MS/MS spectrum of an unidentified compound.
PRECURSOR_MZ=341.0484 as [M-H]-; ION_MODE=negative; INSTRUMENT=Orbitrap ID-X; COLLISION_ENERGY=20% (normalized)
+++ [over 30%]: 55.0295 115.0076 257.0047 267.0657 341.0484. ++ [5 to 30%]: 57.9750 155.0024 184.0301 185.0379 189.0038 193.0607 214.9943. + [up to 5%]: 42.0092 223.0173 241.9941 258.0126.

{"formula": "C11H14N6O3S2", "smiles": "C(Sc1nnnn1C)C(=O)Nc1nc(C)c(C(=O)OCC)s1"}
